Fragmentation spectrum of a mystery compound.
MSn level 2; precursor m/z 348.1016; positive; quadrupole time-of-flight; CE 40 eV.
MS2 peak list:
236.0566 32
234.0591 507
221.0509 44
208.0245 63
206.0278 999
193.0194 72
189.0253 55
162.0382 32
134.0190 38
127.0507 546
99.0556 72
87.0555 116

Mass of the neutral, [M+H]+ basis: 348.1016 - 1.0073 = 347.0943 Da
Against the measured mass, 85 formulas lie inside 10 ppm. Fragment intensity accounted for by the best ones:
C8H19ClFN7O3S +0.2 ppm, 100%
C14H11F2N7O2 +0.3 ppm, 99%
C16H17N3O4S +1.0 ppm, 100%
C9H23ClN5O3PS -1.3 ppm, 99%
C10H18N7O3PS +4.0 ppm, 100%
Rather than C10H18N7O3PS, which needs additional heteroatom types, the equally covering C16H17N3O4S is selected (+1.0 ppm, RDBE 10).
Assigned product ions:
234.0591 C12H12NO2S+, loss of C4H6N2O2
206.0278 C10H8NO2S+, loss of C6H10N2O2
193.0194 C9H7NO2S+, loss of C7H11N2O2
189.0253 C10H7NOS+, loss of C6H11N2O3
127.0507 C5H7N2O2+, loss of C11H11NO2S
99.0556 C4H7N2O+, loss of C12H11NO3S
87.0555 C3H7N2O+, loss of C13H11NO3S
Cleaved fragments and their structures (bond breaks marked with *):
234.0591 *CNc1ccc2sc(C(=O)OCC)cc2c1
193.0194 *Nc1ccc2sc(C(=O)O*)cc2c1
127.0507 *CC(=O)N1CCNC1=O
87.0555 *N1CCNC1=O
The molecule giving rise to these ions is CCOC(=O)c1cc2cc(NCC(=O)N3CCNC3=O)ccc2s1 (C16H17N3O4S).
